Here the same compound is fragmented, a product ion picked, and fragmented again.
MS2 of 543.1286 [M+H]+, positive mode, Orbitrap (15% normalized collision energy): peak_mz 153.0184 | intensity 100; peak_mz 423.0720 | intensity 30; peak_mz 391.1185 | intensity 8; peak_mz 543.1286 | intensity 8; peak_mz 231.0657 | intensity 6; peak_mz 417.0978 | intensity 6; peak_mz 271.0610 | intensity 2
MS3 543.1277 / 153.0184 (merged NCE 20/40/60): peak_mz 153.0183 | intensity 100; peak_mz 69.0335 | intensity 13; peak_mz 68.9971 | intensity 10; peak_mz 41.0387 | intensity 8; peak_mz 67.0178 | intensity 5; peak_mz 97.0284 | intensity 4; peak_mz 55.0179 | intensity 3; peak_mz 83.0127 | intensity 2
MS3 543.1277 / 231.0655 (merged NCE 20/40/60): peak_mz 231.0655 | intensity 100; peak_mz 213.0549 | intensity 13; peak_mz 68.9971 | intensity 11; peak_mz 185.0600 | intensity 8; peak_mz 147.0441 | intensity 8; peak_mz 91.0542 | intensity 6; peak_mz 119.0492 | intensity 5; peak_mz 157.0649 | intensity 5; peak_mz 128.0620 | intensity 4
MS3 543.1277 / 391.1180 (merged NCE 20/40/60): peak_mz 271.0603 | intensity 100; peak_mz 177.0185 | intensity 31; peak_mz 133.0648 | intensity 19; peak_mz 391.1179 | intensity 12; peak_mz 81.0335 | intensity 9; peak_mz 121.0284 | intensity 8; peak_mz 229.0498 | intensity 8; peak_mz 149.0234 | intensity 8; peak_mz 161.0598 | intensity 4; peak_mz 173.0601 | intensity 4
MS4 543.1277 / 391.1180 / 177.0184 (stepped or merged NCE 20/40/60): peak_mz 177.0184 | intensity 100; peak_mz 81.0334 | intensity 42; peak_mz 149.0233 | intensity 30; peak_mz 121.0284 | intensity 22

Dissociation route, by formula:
C30H23O10+, minus C23H18O6 gives C7H5O4+
C30H23O10+, minus C17H12O6 gives C13H11O4+
C30H23O10+, minus C7H4O4 gives C23H19O6+, minus C14H14O2 gives C9H5O4+
Formula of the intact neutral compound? C30H22O10
Biosynthetic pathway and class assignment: Shikimates and Phenylpropanoids; Flavonoids; Flavanones
Translate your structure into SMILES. O=C1CC(c2ccc(O)cc2)Oc2c1c(O)cc(O)c2C1C(=O)c2c(O)cc(O)cc2OC1c1ccc(O)cc1
